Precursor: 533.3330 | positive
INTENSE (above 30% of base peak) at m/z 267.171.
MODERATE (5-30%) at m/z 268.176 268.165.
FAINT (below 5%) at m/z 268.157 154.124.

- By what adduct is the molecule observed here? [2M+H]+
- Chemical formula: C14H22N2O3
- Connectivity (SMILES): CC(=O)N1CC(C(=O)N2CCCOC3CCCC32)C1
- Which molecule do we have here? 1-{3-[(5aR,8aR)-octahydro-2H-cyclopenta[b][1,4]oxazepine-5-carbonyl]azetidin-1-yl}ethan-1-one
- Instrument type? Bruker timsTOF Pro 2
- Collision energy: 20 eV
- Collision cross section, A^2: 243.6
